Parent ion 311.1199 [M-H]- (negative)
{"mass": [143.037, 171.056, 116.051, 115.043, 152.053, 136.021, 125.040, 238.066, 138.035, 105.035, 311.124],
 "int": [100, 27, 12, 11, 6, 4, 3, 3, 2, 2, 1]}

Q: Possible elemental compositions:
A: C18H17FN2O2 (-0.7 ppm), C15H21ClF4 (+1.2 ppm), C13H18ClFN6 (+2.0 ppm), C21H16N2O (+2.9 ppm); 41 CHNOPSFCl formulas within 10 ppm
Q: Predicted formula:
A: C18H17FN2O2
Q: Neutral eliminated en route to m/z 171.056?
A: C8H9FO
Q: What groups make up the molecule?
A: amide, methoxy, benzene ring, indole, aryl fluoride
Q: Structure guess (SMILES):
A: COc1ccc(CN(C)C(=O)c2c[nH]c3ccccc23)cc1F
Q: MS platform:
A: Bruker timsTOF Pro 2
Q: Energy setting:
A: 40 eV
Q: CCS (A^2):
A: 178.4
